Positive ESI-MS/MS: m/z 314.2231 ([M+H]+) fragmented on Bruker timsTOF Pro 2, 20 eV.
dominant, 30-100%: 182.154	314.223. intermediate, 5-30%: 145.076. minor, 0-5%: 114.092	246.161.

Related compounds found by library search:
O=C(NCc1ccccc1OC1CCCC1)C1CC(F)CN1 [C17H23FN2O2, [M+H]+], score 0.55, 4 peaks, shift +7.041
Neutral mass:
313.2154
Which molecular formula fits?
C19H27N3O
Note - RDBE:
8
Structure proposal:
Cn1c(CN(CC2CCCO2)C2CCCC2)nc2ccccc21
